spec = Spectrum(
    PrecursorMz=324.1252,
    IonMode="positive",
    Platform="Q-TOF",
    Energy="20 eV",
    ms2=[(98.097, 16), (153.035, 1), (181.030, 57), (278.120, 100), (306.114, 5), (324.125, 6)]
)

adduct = [M+H]+
neutral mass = 323.1169
precursor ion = C16H19FNO5+
fragments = 278.120 C15H17FNO3+, 181.030 C9H6FO3+, 98.097 C6H12N+
neutral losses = CH2O2 (formic acid (or H2O + CO)) to 278.120
formula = C16H18FNO5
rdbe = 8
groups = carboxylic acid; ester; amide; methoxy; benzene ring; piperidine; aryl fluoride
smiles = COC(=O)c1cc(F)cc(C(=O)N2CCCC(C)C2C(=O)O)c1
